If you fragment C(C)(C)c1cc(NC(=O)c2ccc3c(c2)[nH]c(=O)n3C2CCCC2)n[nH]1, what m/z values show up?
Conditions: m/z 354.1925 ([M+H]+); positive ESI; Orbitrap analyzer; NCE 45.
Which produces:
(110.035, 6) "C4H4N3O+"; (135.055, 23) "C7H7N2O+"; (152.082, 9) "C7H10N3O+"; (161.035, 100) "C8H5N2O2+"; (229.098, 31) "C13H13N2O2+"; (268.120, 17) "C14H14N5O+"; (336.184, 5)
